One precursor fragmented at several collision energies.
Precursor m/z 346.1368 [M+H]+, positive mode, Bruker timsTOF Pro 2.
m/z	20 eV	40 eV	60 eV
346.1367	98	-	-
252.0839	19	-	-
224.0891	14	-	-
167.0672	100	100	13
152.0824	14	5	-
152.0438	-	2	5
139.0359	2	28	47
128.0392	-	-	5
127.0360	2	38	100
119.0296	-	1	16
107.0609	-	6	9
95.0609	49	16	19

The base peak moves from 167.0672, C10H9F2+, at the lowest energy to 127.0360, C7H5F2+, at the highest.
Fragments	252.0839 C13H12F2NO2+, 224.0891 C12H12F2NO+, 167.0672 C10H9F2+, 152.0824 C7H10N3O+, 139.0359 C8H5F2+, 127.0360 C7H5F2+, 119.0296 C8H4F+, 95.0609 C5H7N2+
Formula	C18H17F2N3O2
Name	2-{[1-(2,4-difluorophenyl)cyclobutyl]formamido}-N-(pyridin-3-yl)acetamide
Smiles	O=C(CNC(=O)C1(c2ccc(F)cc2F)CCC1)Nc1cccnc1
